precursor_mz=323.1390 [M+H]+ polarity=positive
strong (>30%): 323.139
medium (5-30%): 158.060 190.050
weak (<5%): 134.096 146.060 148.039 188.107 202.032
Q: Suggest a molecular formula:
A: C19H18N2O3
Q: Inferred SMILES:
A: c1cc(-c2ccco2)ncc1CNC(=O)Cc1ccccc1OC
Q: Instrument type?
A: Orbitrap ID-X
Q: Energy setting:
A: 20% (normalized)
